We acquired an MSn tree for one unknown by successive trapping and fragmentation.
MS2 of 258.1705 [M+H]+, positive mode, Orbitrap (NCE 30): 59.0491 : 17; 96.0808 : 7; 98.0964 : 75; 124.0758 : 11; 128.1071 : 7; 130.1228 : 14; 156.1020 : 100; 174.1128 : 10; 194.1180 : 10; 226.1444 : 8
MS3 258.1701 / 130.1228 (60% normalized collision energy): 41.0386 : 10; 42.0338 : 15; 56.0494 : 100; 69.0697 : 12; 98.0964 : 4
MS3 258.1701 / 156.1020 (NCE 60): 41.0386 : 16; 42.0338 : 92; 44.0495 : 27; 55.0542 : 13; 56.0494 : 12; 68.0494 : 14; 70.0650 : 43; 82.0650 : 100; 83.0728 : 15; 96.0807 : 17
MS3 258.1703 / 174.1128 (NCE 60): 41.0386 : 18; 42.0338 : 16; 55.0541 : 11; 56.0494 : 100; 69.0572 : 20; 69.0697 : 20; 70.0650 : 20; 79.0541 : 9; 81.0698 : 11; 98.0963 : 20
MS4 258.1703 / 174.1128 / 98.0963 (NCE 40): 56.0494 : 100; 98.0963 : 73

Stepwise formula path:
C13H24NO4+, minus C6H8O3 gives C7H16NO+
C13H24NO4+, minus C5H10O2 gives C8H14NO2+
C13H24NO4+, minus C5H8O gives C8H16NO3+, minus C2H4O3 gives C6H12N+
Which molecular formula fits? C13H23NO4. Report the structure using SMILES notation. CCC(C(=O)OC)C(=O)N1CCC(C)C(OC)C1.
